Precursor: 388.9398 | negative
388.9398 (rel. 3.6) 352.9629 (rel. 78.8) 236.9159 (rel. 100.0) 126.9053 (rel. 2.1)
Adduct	[M+Cl]-
Formula	C9H11IN2O5
Fragments	352.9629 C9H10IN2O5-; 236.9159 C4H2IN2O2-
Diagnostic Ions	126.9053 = iodide
Class	Pyrimidine nucleosides / Pyrimidine 2-deoxyribonucleosides
Smiles	O=c1[nH]c(=O)n(C2CC(O)C(CO)O2)cc1I
Name	idoxuridine
Instrument	Orbitrap ID-X
Collision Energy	NCE 15%
